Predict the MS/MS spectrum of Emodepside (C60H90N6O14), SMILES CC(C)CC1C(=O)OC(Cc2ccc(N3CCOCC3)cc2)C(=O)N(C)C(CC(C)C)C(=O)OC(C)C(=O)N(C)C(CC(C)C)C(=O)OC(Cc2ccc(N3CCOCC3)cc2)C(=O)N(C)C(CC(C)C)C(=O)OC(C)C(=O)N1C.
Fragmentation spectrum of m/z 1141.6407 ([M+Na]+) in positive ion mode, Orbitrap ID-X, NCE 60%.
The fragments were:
(216.103,100) / (190.124,12) / (188.108,18) / (176.108,30) (C11H14NO+) / (172.077,16) / (144.103,11) / (144.081,8) (C10H10N+) / (100.112,19) / (88.040,15)
